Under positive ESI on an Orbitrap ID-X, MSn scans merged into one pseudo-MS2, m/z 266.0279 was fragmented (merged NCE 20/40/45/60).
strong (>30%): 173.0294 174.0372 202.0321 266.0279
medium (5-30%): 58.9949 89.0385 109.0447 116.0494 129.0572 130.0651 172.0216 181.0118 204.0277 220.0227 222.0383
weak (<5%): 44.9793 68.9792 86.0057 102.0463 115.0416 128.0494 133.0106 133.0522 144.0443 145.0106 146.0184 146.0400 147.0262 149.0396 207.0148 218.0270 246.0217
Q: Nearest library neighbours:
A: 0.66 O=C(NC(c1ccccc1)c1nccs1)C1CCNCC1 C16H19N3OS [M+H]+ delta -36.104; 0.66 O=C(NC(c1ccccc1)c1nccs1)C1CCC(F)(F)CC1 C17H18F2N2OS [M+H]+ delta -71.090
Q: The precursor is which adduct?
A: [M+H]+
Q: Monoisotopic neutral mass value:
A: 265.0209
Q: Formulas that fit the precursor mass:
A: C12H8FNO3S (-1.0 ppm), C15H7NO2S (+3.3 ppm), C6H14Cl2FN3OS (-4.7 ppm); 18 CHNOPSFCl formulas within 5 ppm
Q: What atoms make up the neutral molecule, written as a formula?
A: C12H8FNO3S
Q: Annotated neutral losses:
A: CO2 (carbon dioxide) to 222.0383
Q: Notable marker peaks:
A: 109.0447 = fluorobenzyl
Q: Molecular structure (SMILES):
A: O=C(O)c1cnc(C=Cc2ccc(O)c(F)c2)s1
